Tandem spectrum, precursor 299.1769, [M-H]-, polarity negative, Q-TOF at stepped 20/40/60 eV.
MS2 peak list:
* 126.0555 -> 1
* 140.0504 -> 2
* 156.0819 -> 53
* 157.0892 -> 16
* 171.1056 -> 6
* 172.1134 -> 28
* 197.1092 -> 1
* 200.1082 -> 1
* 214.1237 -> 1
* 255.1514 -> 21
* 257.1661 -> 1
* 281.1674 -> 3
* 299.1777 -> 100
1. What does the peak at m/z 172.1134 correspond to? C12H14N-
2. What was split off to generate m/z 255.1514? C2H4O
3. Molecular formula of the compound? C18H24N2O2
4. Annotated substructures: amide; alcohol; benzene ring; indole
5. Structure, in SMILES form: CC(O)C1(NC(=O)c2cc3cc(C(C)(C)C)ccc3[nH]2)CC1
6. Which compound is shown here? 5-tert-butyl-N-[1-(1-hydroxyethyl)cyclopropyl]-1H-indole-2-carboxamide
